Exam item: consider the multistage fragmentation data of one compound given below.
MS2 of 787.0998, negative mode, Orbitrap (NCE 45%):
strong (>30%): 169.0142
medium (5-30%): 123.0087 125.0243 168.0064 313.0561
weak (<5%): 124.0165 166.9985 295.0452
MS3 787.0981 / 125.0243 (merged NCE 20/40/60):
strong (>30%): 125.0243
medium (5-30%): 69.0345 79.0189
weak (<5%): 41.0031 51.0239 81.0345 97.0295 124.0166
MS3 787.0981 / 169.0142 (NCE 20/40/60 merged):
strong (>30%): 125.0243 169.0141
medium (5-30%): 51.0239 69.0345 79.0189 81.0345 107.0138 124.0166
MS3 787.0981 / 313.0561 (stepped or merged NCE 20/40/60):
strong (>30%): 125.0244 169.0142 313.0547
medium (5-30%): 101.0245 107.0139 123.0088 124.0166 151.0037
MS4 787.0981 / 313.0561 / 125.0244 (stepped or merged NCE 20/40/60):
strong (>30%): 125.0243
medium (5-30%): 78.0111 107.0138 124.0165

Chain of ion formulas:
C34H27O22-, minus C28H22O19 gives C6H5O3-
C34H27O22-, minus C27H22O17 gives C7H5O5-
{"adduct": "[M-H]-", "formula": "C34H28O22", "class": "Tannins", "np_class": "Shikimates and Phenylpropanoids > Phenolic acids (C6-C1) > Gallotannins", "smiles": "O=C(OCC1OC(OC(=O)c2cc(O)c(O)c(O)c2)C(O)C(OC(=O)c2cc(O)c(O)c(O)c2)C1OC(=O)c1cc(O)c(O)c(O)c1)c1cc(O)c(O)c(O)c1", "name": "1,3,4,6-Tetragalloylglucose"}
